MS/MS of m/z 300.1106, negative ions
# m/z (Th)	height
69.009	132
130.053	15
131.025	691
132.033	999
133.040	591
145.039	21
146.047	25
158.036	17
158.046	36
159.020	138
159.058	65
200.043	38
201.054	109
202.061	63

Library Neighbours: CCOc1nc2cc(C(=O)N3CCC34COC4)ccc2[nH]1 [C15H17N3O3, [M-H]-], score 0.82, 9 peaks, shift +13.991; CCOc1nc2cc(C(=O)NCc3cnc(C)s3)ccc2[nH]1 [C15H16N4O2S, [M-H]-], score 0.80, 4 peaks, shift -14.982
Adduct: [M-H]-
Formula: C14H15N5O3
Fragments: 159.020 C8H3N2O2-; 133.040 C7H5N2O-; 131.025 C7H3N2O-
Groups: amide, benzene ring, imidazole
Smiles: CCOc1nc2cc(C(=O)NC(C)c3ncon3)ccc2[nH]1
Instrument: Bruker timsTOF Pro 2
Collision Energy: 60 eV
Ccs: 189.3
